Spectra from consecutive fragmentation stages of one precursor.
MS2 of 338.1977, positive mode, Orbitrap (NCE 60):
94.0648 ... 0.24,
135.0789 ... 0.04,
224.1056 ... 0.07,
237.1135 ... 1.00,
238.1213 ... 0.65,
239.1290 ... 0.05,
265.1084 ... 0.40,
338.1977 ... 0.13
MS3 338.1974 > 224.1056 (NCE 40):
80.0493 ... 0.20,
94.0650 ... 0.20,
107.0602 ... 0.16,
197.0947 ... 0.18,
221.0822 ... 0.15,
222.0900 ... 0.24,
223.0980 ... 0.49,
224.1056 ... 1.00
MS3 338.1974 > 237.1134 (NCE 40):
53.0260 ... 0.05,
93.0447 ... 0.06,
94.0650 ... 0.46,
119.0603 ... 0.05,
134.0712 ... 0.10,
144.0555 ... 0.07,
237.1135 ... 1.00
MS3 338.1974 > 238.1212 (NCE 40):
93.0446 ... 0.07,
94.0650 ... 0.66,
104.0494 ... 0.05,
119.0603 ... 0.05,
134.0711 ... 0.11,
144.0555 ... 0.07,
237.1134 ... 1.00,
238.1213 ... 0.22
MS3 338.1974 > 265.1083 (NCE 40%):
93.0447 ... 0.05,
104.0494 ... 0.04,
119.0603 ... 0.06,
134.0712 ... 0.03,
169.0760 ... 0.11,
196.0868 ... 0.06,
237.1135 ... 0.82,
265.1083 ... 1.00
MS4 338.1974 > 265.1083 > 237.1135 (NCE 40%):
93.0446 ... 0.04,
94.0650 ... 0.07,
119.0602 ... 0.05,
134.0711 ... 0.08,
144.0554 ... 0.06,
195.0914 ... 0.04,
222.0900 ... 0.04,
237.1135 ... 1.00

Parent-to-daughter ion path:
C19H24N5O+ -(C6H12NO)-> C13H12N4+
C19H24N5O+ -(C5H11NO)-> C14H13N4+
C19H24N5O+ -(C5H10NO)-> C14H14N4+
C19H24N5O+ -(C4H11N)-> C15H13N4O+ -(CO)-> C14H13N4+
{"adduct": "[M+H]+", "formula": "C19H23N5O", "smiles": "C(CC)CNC(=O)Cc1c(C)nc2nc(-c3ccccc3)nn2c1C", "name": "N-BUTYL-2-{5,7-DIMETHYL-2-PHENYL-[1,2,4]TRIAZOLO[1,5-A]PYRIMIDIN-6-YL}ACETAMIDE"}
